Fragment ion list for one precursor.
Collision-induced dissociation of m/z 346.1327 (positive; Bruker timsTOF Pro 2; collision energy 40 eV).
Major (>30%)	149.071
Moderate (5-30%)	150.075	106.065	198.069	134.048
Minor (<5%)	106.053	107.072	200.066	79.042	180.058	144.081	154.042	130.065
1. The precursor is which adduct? [M+H]+
2. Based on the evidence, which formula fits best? C18H20ClN3O2
3. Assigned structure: CC(NC(=O)N1CCOC(c2ccccc2Cl)C1)c1cccnc1
4. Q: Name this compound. 2-(2-chlorophenyl)-N-[1-(pyridin-3-yl)ethyl]morpholine-4-carboxamide
